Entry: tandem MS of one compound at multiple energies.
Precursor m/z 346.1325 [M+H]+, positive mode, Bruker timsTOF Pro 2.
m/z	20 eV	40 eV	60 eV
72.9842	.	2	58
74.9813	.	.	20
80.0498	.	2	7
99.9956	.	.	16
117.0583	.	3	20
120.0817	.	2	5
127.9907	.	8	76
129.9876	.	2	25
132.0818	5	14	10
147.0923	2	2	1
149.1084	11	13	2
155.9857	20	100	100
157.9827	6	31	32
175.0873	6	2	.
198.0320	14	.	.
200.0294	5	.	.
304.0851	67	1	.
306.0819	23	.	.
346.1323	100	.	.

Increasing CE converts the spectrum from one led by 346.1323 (C18H21ClN3O2+) to one led by 155.9857 (C6H3ClNO2+).
- Write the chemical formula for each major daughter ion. 304.0851 C15H15ClN3O2+, 198.0320 C9H9ClNO2+, 155.9857 C6H3ClNO2+, 132.0818 C9H10N+, 127.9907 C5H3ClNO+, 117.0583 C8H7N+, 99.9956 C4H3ClN+
- Formula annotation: C18H20ClN3O2
- What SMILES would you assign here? CC(C)Oc1ncc(C(=O)N2CCCC2c2ccccn2)cc1Cl
- Compound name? 3-chloro-2-(propan-2-yloxy)-5-[2-(pyridin-2-yl)pyrrolidine-1-carbonyl]pyridine
